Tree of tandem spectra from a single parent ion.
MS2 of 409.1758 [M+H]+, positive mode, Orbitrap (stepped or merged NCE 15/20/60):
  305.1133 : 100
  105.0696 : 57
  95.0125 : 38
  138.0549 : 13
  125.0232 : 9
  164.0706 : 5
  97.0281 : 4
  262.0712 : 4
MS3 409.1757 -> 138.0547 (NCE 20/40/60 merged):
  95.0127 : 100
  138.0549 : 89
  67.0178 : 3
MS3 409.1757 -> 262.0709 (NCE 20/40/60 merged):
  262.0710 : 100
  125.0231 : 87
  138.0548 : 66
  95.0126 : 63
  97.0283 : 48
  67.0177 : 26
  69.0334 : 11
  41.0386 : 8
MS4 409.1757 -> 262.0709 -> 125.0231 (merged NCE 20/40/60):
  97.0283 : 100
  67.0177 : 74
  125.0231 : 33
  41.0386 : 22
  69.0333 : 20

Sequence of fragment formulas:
C23H25N2O5+ -(C16H17NO3)-> C7H8NO2+
formula: C23H24N2O5
smiles: c1cccc(C(C)Oc2coc(CN3CCN(C(=O)c4ccco4)CC3)cc2=O)c1
